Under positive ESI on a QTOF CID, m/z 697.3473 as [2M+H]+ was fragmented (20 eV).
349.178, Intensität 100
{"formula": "C19H20N6O"}
